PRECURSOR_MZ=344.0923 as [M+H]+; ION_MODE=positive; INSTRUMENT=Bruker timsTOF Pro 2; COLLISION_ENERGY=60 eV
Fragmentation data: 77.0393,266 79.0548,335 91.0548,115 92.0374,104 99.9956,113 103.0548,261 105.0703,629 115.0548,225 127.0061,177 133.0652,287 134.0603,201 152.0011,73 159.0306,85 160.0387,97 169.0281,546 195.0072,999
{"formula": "C16H14ClN5O2", "smiles": "O=C(Nc1nc2ccc(Cl)cn2n1)NC1c2ccccc2CC1O"}
